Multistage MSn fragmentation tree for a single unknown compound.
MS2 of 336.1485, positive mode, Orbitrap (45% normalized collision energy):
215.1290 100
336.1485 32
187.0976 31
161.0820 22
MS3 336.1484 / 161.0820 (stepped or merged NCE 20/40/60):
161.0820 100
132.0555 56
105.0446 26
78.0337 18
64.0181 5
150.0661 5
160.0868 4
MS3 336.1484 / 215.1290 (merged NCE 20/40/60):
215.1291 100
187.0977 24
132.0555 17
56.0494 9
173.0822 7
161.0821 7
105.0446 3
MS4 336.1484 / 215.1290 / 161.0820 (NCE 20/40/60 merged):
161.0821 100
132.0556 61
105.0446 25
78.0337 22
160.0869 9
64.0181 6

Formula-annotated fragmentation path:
C15H22N5O2S+, minus C7H13NO2S gives C8H9N4+
C15H22N5O2S+, minus C3H7NO2S gives C12H15N4+, minus C4H6 gives C8H9N4+
1. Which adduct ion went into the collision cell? [M+H]+
2. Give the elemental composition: C15H21N5O2S
3. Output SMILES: Cn1ccc2c(N3CCCC(NS(=O)(=O)C4CC4)C3)ncnc21
